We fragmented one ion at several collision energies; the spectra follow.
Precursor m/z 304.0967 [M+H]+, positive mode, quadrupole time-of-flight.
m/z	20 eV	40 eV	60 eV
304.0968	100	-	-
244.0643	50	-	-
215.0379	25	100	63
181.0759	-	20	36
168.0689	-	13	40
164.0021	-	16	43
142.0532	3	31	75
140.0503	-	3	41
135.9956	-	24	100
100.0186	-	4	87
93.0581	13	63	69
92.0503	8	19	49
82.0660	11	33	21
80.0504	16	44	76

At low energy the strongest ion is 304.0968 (C14H15ClN5O+), but at high energy 135.9956 (C7H3ClN+) outgrows it.
fragments	215.0379 C12H8ClN2+, 181.0759 C12H9N2+, 168.0689 C11H8N2+, 142.0532 C9H6N2+, 135.9956 C7H3ClN+, 100.0186 C7H2N+, 82.0660 C5H8N+, 80.0504 C5H6N+
formula	C14H14ClN5O
smiles	COC1CN(c2ccc(C#N)c(Cl)c2)CC1c1c[nH]nn1
name	2-chloro-4-[(3S,4S)-3-methoxy-4-(1H-1,2,3-triazol-4-yl)pyrrolidin-1-yl]benzonitrile
